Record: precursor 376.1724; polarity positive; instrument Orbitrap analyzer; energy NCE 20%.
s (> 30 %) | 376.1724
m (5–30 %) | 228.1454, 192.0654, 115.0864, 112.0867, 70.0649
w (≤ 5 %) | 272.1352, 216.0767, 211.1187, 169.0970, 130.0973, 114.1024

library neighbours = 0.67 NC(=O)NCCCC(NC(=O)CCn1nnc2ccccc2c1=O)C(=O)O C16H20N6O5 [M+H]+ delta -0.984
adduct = [M+H]+
formula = C16H21N7O4
fragments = 216.0767 C11H10N3O2+; 115.0864 C5H11N2O+; 114.1024 C5H12N3+; 112.0867 C5H10N3+; 70.0649 C4H8N+
smiles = NC(N)=NCCCC(NC(=O)CCn1nnc2ccccc2c1=O)C(=O)O
